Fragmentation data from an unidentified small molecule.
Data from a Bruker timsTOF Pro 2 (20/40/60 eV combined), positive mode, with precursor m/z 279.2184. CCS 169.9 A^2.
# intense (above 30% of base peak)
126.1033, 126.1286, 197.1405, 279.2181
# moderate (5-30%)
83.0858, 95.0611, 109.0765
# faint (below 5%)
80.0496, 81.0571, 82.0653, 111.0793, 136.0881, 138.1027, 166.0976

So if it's [M+H]+, the molecule itself is 279.2184 - 1.0073 = 278.2111 Da.
Searched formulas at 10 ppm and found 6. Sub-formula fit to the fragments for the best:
C15H26N4O +1.7 ppm, 100%
C13H31N2O2P -4.3 ppm, 79%
C8H23FN10 +7.2 ppm, 82%
The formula C15H26N4O best accounts for the observed fragments, at +1.7 ppm and RDBE 5.
Which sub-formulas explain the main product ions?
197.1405 C9H17N4O+, loss of C6H10
126.1286 C8H16N+, loss of C7H11N3O
126.1033 C6H12N3+, loss of C9H15NO
111.0793 C7H11O+, loss of C8H16N4
109.0765 C6H9N2+, loss of C9H18N2O
95.0611 C5H7N2+, loss of C10H20N2O
83.0858 C6H11+, loss of C9H16N4O
82.0653 C5H8N+, loss of C10H19N3O
Cleaved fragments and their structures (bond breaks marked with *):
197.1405 *N(C)CC(=O)Nc1c(C)nn(C)c1C
126.1286 *CN(C)C1CCCCC1
126.1033 *Nc1c(C)nn(C)c1C
109.0765 *c1c(C)nn(C)c1C
Formula C15H26N4O - structure Cc1nn(C)c(C)c1NC(=O)CN(C)C1CCCCC1.
